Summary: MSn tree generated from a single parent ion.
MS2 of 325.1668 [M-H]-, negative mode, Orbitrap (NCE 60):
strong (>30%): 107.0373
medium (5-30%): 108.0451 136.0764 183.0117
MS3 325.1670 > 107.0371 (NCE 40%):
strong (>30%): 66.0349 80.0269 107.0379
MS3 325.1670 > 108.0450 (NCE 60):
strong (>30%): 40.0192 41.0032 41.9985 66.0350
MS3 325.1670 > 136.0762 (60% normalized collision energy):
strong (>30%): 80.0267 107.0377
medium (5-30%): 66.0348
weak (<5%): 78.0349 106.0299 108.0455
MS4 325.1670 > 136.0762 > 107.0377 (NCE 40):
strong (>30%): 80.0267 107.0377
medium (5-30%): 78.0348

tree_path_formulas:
C18H21N4O2- -(C12H15N3O)-> C6H6NO-
C18H21N4O2- -(C10H11N3O)-> C8H10NO- -(C2H5)-> C6H5NO-
1. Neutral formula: C18H22N4O2
2. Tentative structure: c1cc(NC(=O)NC2CCN(c3ccccn3)C2)cc(OCC)c1
